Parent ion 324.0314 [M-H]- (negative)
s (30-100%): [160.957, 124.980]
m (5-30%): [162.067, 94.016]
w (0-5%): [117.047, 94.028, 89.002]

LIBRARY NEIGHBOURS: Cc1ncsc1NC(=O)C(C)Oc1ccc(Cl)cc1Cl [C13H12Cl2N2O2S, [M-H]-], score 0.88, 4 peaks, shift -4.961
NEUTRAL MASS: 325.0385
FORMULA: C14H13Cl2N3O2
FRAGMENTS: 162.067 C8H8N3O-, 160.957 C6H3Cl2O-, 124.980 C6H2ClO-, 89.002 C6HO-
RDBE: 9
SMILES: O=C(c1cn[nH]c1)N1CCC(Oc2ccc(Cl)c(Cl)c2)C1
INSTRUMENT: Bruker timsTOF Pro 2
COLLISION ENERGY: 60 eV
CCS: 182.3
